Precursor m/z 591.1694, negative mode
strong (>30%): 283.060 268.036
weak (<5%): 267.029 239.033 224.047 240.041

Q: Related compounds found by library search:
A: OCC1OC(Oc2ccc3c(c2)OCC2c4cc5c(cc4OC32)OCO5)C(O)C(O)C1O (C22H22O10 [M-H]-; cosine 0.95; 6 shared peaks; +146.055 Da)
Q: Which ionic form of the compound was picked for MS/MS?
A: [M-H]-
Q: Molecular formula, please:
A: C28H32O14
Q: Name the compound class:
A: Phenylpropanoids and polyketides > Isoflavonoids > Isoflavonoid O-glycosides
Q: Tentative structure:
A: COc1ccc(-c2coc3cc(OC4OC(COC5OC(C)C(O)C(O)C5O)C(O)C(O)C4O)cc(O)c3c2=O)cc1
Q: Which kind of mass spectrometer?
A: Orbitrap ID-X
Q: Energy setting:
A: NCE 15/20/60 merged
